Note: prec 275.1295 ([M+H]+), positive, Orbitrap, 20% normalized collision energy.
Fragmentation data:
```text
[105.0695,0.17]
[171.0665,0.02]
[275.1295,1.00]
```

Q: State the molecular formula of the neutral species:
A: C17H14N4
Q: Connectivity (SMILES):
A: N#Cc1ccc2ncnc(NCCc3ccccc3)c2c1
Q: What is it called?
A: Senexin A
